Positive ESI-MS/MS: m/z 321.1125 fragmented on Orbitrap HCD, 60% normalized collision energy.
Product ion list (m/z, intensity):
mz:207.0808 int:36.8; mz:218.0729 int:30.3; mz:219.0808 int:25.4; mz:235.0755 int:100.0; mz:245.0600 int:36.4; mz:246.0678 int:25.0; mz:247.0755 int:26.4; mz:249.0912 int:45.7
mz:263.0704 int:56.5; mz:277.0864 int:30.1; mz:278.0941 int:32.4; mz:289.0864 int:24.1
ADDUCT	[M+H-H2O]+
FORMULA	C20H18O5
SMILES	COc1ccc2oc(C(O)c3c(C)oc4ccc(OC)cc34)cc2c1
NAME	(5-methoxy-1-benzofuran-2-yl)(5-methoxy-2-methyl-1-benzofuran-3-yl)methanol
